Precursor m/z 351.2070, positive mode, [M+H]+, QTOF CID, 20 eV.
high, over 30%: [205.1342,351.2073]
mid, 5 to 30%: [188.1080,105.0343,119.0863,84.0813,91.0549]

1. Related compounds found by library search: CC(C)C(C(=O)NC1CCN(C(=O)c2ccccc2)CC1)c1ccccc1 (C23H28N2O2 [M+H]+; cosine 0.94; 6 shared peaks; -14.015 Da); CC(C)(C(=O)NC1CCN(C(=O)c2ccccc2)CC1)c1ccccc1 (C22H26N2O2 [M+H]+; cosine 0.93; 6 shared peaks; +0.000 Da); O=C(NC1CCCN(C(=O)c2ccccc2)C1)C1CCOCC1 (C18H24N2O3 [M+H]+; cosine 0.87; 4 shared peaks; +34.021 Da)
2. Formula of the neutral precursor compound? C22H26N2O2
3. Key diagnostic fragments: 105.0343 = benzoyl, 91.0549 = benzyl/tropylium, 84.0813 = tetrahydropyridinium (piperidine type)
4. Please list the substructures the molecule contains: amide; benzene ring; piperidine
5. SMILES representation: CCC(C(=O)NC1CCN(C(=O)c2ccccc2)CC1)c1ccccc1
